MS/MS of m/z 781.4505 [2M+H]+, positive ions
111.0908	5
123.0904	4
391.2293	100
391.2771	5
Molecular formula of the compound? C21H28F2N4O
Looking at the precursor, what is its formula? C42H57F4N8O2+
MS2 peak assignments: 123.0904 C7H11N2+; 111.0908 C6H11N2+
Rings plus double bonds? 9
Which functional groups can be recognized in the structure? urea; benzene ring; piperidine; pyrazole; aryl fluoride
Best-matching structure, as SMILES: Cc1nn(C)c(C)c1CNC(=O)N1CCC(CCc2ccc(F)cc2F)CC1
MS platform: Bruker timsTOF Pro 2
CE: 40 eV
Collision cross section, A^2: 289.8
